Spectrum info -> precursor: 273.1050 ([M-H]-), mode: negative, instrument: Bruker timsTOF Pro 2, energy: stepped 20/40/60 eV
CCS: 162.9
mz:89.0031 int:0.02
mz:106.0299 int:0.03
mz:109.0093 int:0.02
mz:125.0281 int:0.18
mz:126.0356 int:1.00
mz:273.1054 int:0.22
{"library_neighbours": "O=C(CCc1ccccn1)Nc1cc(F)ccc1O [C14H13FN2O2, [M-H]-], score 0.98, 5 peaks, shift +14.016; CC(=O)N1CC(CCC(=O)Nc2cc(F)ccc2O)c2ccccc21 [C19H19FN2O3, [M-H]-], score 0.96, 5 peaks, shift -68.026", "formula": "C15H15FN2O2", "fragments": "126.0356 C6H5FNO-, 125.0281 C6H4FNO-, 106.0299 C6H4NO-", "groups": "amide, phenol, benzene ring, pyridine, aryl fluoride", "smiles": "O=C(CCCc1ccccn1)Nc1cc(F)ccc1O"}
